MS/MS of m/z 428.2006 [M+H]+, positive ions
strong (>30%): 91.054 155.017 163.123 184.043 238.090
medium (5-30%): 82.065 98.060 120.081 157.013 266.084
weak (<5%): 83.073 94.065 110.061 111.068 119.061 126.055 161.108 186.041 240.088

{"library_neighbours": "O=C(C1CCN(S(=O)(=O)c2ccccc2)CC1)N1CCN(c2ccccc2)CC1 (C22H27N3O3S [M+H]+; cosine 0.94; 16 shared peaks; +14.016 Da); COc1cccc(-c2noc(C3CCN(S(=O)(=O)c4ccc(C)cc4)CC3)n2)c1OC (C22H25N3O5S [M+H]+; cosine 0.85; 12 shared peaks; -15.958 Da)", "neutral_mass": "427.1930", "formula": "C23H29N3O3S", "precursor_ion": "C23H30N3O3S+", "fragments": "266.084 C13H16NO3S+, 238.090 C12H16NO2S+, 184.043 C8H10NO2S+, 163.123 C10H15N2+, 155.017 C7H7O2S+, 120.081 C8H10N+, 91.054 C7H7+, 82.065 C5H8N+", "rdbe": "11", "smiles": "Cc1ccc(S(=O)(=O)N2CCC(C(=O)N3CCN(c4ccccc4)CC3)CC2)cc1", "instrument": "Bruker timsTOF Pro 2", "collision_energy": "40 eV", "ccs": "196.4"}
